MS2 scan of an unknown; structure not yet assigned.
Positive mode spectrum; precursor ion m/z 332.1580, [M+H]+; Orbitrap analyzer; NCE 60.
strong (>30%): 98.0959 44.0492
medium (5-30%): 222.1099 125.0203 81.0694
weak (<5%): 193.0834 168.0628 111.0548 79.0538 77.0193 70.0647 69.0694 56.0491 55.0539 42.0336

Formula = C15H20F3N3O2
Groups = amide, piperidine, pyrimidine, trifluoromethyl
Smiles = Cc1cnc(OCC2CCCN(C(=O)CCC(F)(F)F)C2)nc1
